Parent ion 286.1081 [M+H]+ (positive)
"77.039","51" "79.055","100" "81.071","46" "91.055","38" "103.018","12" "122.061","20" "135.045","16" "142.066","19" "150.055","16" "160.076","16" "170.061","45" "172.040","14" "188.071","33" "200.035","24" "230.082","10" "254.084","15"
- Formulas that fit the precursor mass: C16H15NO4 (+2.5 ppm), C14H12FN5O (-6.2 ppm), C6H14ClF2N9 (-7.2 ppm), C17H16FNS (+7.3 ppm); 31 CHNOPSFCl formulas within 10 ppm
- Write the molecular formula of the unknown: C16H15NO4
- What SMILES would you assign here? COC(=O)c1ccc(N2C(=O)C3CC=CCC3C2=O)cc1
- MS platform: Bruker timsTOF Pro 2
- Collision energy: 40 eV
- CCS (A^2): 167.4
